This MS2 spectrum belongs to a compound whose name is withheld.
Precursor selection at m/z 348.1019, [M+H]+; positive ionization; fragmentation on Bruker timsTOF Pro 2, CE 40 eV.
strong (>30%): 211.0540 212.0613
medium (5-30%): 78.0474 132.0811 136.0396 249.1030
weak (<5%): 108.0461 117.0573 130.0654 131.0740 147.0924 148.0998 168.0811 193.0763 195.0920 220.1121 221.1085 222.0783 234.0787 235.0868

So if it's [M+H]+, the molecule itself is 348.1019 - 1.0073 = 347.0946 Da.
Candidate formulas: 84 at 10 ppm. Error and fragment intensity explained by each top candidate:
C16H17N3O4S +1.9 ppm, 100%
C17H13N7S -2.0 ppm, 100%
C19H14ClN5 +2.5 ppm, 100%
Tied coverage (C16H17N3O4S / C17H13N7S). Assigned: C16H17N3O4S | +1.9 ppm | RDBE 10
Formulas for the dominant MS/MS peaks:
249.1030 C16H13N2O+, loss of H5NO3S
212.0613 C9H12N2O2S+, loss of C7H6NO2
211.0540 C9H11N2O2S+, loss of C7H7NO2
136.0396 C7H6NO2+, loss of C9H12N2O2S
132.0811 C9H10N+, loss of C7H8N2O4S
131.0740 C9H9N+, loss of C7H9N2O4S
78.0474 C6H6+, loss of C10H12N3O4S
Bond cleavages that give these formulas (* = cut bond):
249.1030 *c1ccc2c(c1)N(Cc1ccccc1[N+](*)=O)CCC2
212.0613 *N1CCCc2ccc(S(N)(=O)=O)cc21
211.0540 *N1CCCc2ccc(S(N)(=O)=O)cc21
136.0396 *Cc1ccccc1[N+](=O)[O-]
Note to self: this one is c1c(S(N)(=O)=O)ccc2c1N(Cc1ccccc1[N+](=O)[O-])CCC2, C16H17N3O4S.
